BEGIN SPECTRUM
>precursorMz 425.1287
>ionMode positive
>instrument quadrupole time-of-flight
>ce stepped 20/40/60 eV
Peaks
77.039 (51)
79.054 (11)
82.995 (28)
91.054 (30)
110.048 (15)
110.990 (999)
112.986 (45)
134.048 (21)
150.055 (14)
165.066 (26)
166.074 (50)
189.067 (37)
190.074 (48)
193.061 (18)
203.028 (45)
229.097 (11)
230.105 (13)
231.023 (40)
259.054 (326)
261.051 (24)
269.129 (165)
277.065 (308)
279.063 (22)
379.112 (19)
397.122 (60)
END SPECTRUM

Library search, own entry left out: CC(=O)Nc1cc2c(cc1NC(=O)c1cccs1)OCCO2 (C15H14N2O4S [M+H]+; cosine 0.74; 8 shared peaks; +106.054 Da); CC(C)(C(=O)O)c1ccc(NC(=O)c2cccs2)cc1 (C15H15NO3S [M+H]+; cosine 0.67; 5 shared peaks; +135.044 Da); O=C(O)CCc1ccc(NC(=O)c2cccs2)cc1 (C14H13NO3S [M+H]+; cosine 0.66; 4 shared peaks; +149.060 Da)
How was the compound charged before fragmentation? [M+H]+
Provide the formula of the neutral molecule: C21H20N4O4S
Neutral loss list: N2 (nitrogen) to 397.122
Ring/double-bond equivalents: 14
Canonical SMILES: C#CCCC1(CCC(=O)Nc2cc3c(cc2NC(=O)c2cccs2)OCCO3)N=N1
